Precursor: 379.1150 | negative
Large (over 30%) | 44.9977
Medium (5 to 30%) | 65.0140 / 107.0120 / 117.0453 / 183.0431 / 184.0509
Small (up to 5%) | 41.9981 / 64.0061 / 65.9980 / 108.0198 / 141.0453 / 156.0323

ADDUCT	[M+HCOO]-
CANDIDATE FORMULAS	C11H21F3N2O4S (-1.8 ppm), C19H23ClOS (+2.9 ppm), C17H14N6O2 (-3.1 ppm), C19H17F3O2 (-3.8 ppm); 41 CHNOPSFCl formulas within 5 ppm
FORMULA	C17H14N6O2
FRAGMENTS	65.9980 C3NO-
GROUPS	benzene ring; pyrimidine
SMILES	n1cc(Cn2cnc3c(nnn3-c3ccccc3)c2=O)c(C2CC2)o1
INSTRUMENT	Orbitrap ID-X
COLLISION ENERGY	NCE 60%
